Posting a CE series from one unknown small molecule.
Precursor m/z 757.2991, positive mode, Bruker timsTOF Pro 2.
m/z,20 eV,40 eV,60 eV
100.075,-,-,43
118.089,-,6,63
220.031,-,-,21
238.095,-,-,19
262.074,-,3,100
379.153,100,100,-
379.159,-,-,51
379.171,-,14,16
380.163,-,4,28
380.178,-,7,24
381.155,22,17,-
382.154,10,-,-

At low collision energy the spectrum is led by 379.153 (C18H24ClN4O3+); at high energy, 262.074 (C13H13ClN3O+) takes over.
{"adduct": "[2M+H]+", "fragments": "379.153 C18H24ClN4O3+; 262.074 C13H13ClN3O+; 100.075 C5H10NO+", "formula": "C18H23ClN4O3", "smiles": "CC(C)c1c(NC(=O)N2CC(O)CC2CO)cnn1-c1ccccc1Cl"}
